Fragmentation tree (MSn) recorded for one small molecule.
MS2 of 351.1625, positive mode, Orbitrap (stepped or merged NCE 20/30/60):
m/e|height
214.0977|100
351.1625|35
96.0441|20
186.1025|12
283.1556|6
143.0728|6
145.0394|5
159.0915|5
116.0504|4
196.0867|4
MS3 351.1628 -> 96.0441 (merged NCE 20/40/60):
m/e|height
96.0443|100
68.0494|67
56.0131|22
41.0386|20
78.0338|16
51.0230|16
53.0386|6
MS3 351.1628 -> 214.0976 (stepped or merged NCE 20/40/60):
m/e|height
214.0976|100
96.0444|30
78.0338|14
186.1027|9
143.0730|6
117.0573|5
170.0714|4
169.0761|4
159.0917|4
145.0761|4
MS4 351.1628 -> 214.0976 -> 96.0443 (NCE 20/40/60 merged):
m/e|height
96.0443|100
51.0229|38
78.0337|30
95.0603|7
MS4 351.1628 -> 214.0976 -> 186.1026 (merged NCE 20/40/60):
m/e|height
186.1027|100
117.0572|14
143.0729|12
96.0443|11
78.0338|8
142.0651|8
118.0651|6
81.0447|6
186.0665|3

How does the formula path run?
C17H21F2N4O2+ -(C12H15F2N3O)-> C5H6NO+
C17H21F2N4O2+ -(C5H9F2NO)-> C12H12N3O+ -(C7H6N2)-> C5H6NO+
C17H21F2N4O2+ -(C5H9F2NO)-> C12H12N3O+ -(CO)-> C11H12N3+
Fragmented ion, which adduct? [M+H]+
Empirical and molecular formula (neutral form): C17H20F2N4O2
Q: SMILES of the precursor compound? CC(C)c1c(C(=O)N2CCC(OC(F)F)C2)cnn1-c1ccccn1
